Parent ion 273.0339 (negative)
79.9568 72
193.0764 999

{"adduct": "[M-H]-", "formula": "C13H10N2O3S", "diagnostic_ions": "79.9568 = SO3 radical anion", "class": "Organoheterocyclic compounds > Benzimidazoles > Phenylbenzimidazoles", "groups": "sulfonic acid, benzene ring, imidazole", "name": "Ensulizole", "smiles": "c1(S(=O)(=O)O)ccc2nc(-c3ccccc3)[nH]c2c1", "instrument": "Orbitrap ID-X", "collision_energy": "NCE 60"}
